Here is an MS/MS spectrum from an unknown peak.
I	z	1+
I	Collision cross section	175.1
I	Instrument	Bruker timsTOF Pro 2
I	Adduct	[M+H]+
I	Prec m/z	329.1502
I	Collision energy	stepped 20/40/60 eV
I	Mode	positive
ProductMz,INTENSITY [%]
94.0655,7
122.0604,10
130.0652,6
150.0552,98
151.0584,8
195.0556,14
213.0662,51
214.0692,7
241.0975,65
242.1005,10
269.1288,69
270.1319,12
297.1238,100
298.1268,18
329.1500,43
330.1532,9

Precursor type [M+H]+; M(neutral) = 329.1502 - 1.0073 = 328.1429 Da.
Only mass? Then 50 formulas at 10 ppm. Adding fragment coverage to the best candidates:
C11H20N8O2S -0.2 ppm, 72%
C18H20N2O4 +1.9 ppm, 87%
C13H21ClN6O2 +4.5 ppm, 73%
C12H21N6O3P +5.0 ppm, 73%
C11H17FN8O3 +6.6 ppm, 72%
The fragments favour C18H20N2O4 (+1.9 ppm; RDBE 10).
Main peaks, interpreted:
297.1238 C17H17N2O3+, loss of methanol (CH4O)
269.1288 C16H17N2O2+, loss of C2H4O2
241.0975 C14H13N2O2+, loss of C4H8O2
213.0662 C12H9N2O2+, loss of C6H12O2
195.0556 C12H7N2O+, loss of C6H14O3
150.0552 C8H8NO2+, loss of C10H13NO2
122.0604 C7H8NO+, loss of C11H13NO3
Substructures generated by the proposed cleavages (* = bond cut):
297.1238 *C(=O)c1ccccc1N(CC)C(=O)c1coc(C2CCC2)n1
269.1288 *c1ccccc1N(CC)C(=O)c1coc(C2CCC2)n1
241.0975 *c1ccccc1N(*)C(=O)c1coc(C2CCC2)n1
213.0662 *c1nc(C(=O)N(CC)c2ccccc2*)co1
Final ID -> CCN(C(=O)c1coc(C2CCC2)n1)c1ccccc1C(=O)OC | C18H20N2O4
